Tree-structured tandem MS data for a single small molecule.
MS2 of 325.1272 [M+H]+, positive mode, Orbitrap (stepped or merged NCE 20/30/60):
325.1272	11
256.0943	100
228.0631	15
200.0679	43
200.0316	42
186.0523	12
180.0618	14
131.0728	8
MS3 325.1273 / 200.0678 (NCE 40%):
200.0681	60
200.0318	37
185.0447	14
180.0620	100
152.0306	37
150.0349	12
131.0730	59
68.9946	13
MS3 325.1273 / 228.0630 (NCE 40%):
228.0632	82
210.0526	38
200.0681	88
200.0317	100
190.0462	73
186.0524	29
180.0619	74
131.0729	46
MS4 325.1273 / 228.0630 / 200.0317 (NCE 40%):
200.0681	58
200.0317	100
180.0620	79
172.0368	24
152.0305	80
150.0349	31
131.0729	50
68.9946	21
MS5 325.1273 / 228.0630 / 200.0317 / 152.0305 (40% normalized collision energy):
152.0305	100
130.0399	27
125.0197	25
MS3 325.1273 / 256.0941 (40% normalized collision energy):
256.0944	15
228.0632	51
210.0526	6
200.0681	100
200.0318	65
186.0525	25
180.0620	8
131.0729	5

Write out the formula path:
C15H16F3N4O+, minus C5H7N3O gives C10H9F3N+
C15H16F3N4O+, minus C4H7N3 gives C11H9F3NO+, minus C2H4 gives C9H5F3NO+, minus CHFO gives C8H4F2N+
C15H16F3N4O+, minus C2H3N3 gives C13H13F3NO+
1. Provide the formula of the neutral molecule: C15H15F3N4O
2. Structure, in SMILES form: C(Cn1ccnn1)C(=O)N1CCCc2cc(C(F)(F)F)ccc21
